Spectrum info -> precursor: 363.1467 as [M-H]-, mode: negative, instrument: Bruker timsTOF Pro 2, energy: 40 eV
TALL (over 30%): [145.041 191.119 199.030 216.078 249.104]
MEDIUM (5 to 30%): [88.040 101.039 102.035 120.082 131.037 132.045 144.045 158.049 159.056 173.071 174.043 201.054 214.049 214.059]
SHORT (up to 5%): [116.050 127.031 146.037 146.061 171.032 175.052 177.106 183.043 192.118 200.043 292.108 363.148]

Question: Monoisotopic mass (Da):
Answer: 364.1535
Question: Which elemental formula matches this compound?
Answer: C20H20N4O3
Question: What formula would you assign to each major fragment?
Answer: 216.078 C11H10N3O2-; 191.119 C11H15N2O-; 174.043 C9H6N2O2-; 173.071 C10H9N2O-; 145.041 C8H5N2O-; 132.045 C8H6NO-; 120.082 C8H10N-; 102.035 C7H4N-
Question: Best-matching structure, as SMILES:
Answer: Cc1ccc(C)c(NC(=O)CN(C)C(=O)c2n[nH]c(=O)c3ccccc23)c1
